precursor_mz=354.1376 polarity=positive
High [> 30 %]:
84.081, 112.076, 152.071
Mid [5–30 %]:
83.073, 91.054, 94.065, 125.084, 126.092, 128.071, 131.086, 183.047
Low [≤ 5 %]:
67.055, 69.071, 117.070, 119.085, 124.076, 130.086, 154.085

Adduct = [M+H]+
Neutral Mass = 353.1297
Formula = C17H23NO5S
Groups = carboxylic acid, amide, sulfone, benzene ring, piperidine
Smiles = O=C(O)C1CCCN(C(=O)CS(=O)(=O)CCCc2ccccc2)C1
Name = 1-[2-(3-phenylpropanesulfonyl)acetyl]piperidine-3-carboxylic acid
Instrument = Bruker timsTOF Pro 2
Collision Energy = 40 eV
Ccs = 254.8
